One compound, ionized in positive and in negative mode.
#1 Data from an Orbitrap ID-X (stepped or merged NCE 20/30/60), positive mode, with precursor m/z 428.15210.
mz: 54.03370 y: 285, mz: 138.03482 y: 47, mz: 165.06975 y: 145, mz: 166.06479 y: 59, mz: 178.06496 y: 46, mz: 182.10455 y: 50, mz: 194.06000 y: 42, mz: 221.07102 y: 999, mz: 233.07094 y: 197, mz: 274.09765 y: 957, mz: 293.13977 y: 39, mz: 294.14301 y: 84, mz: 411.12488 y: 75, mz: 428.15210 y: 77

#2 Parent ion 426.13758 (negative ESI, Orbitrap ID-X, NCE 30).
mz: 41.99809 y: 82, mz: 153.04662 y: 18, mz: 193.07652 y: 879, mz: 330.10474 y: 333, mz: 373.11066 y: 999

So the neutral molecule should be 427.1448 from 428.15210 as [M+H]+, 427.1449 from 426.13758 as [M-H]-.
Formula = C24H18FN5O2
Fragments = from the [M+H]+ precursor, 411.12488 C24H16FN4O2+, 274.09765 C17H12N3O+, 233.07094 C15H9N2O+, 221.07102 C14H9N2O+, 54.03370 C3H4N+
Smiles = N#CCCn1cc(C(=O)Nc2ccc(F)c(C(N)=O)c2)c(-c2cccc3ccccc23)n1
